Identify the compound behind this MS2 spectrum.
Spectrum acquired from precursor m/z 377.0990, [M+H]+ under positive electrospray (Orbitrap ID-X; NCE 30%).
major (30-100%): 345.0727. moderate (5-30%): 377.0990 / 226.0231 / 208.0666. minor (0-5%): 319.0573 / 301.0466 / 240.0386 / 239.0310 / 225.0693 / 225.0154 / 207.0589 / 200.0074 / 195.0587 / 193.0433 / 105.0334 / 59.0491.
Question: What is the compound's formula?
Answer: C18H20N2O3S2
Question: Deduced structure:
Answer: COCCn1c(SCC(=O)c2ccccc2)nc2c(c1=O)SC(C)C2
